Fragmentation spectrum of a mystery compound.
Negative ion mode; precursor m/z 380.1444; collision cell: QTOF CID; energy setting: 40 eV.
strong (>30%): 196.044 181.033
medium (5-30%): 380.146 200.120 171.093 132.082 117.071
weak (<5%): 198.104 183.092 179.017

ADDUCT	[M-H]-
PRECURSOR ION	C21H22N3O2S-
FORMULA	C21H23N3O2S
SMILES	O=S(=O)(c1ccc2c(c1)CCC2)N1CCC(c2nc3ccccc3[nH]2)CC1
